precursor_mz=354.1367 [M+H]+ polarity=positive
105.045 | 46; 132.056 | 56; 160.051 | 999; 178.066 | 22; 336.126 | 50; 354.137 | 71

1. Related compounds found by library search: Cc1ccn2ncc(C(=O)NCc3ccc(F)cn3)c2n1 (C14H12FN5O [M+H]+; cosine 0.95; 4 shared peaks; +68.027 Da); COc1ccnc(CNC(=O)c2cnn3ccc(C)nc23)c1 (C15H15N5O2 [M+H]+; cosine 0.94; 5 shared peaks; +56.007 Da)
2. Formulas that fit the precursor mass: C12H21ClF5N3O (+0.3 ppm), C15H17F2N5O3 (-1.5 ppm), C18H16FN5O2 (+1.8 ppm), C13H24F5NS2 (+6.8 ppm); 71 CHNOPSFCl formulas within 10 ppm
3. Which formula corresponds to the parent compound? C18H16FN5O2
4. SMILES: Cc1ccn2ncc(C(=O)NC3CCN(c4ccccc4F)C3=O)c2n1
5. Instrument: Bruker timsTOF Pro 2
6. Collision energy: stepped 20/40/60 eV
7. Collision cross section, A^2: 180.8
